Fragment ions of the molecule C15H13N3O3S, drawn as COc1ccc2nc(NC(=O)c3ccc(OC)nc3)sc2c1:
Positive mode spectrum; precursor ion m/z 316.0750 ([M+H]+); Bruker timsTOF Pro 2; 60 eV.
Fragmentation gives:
HIGH: 93.0210 [C5H3NO+] 95.0128 108.0448 [C6H6NO+] 136.0401 [C7H6NO2+]
MID: 78.0339 [C5H4N+] 80.0498 [C5H6N+] 81.0336 122.0246 [C6H4NO2+]
Collision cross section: 171.9
